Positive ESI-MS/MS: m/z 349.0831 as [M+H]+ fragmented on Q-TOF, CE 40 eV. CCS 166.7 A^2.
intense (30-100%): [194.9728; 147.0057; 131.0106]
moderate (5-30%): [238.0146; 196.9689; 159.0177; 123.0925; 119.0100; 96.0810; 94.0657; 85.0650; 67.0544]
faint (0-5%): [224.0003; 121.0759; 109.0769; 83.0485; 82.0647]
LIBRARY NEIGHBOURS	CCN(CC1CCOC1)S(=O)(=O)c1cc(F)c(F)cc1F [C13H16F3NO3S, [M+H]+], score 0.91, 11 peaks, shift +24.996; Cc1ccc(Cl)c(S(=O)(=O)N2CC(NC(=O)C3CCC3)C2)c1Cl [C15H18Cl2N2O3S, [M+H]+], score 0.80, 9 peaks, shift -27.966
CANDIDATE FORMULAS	C14H15F3N2O3S (+0.8 ppm), C12H17F4O5P (+2.4 ppm), C8H16F3N6O2PS (+3.8 ppm), C13H23Cl2FO3S (+8.4 ppm); 115 CHNOPSFCl formulas within 10 ppm
FORMULA	C14H15F3N2O3S
SMILES	N#CCCN(CC1CCOC1)S(=O)(=O)c1cc(F)c(F)cc1F
